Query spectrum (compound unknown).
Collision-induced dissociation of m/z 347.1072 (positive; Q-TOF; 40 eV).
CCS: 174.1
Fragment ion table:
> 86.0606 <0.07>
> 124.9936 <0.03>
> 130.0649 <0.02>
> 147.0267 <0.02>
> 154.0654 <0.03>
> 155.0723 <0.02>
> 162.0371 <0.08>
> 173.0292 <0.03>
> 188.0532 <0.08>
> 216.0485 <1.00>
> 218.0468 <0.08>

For [M+H]+ the neutral molecule weighs 347.1072 - 1.0073 = 346.0999.
formula_candidates=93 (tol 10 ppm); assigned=C17H18N2O4S; error=+3.5 ppm; rdbe=10
Annotated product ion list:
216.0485 C12H10NOS+, loss of C5H9NO3
188.0532 C11H10NS+, loss of C6H9NO4
86.0606 C4H8NO+, loss of C13H11NO3S
Fragment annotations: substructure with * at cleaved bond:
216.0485 *C(=O)c1csc(CCc2ccccc2)n1
188.0532 *c1csc(CCc2ccccc2)n1
86.0606 *C1COCCN1*
Solution: 4-[2-(2-phenylethyl)-1,3-thiazole-4-carbonyl]morpholine-3-carboxylic acid (C17H18N2O4S), SMILES O=C(O)C1COCCN1C(=O)c1csc(CCc2ccccc2)n1.
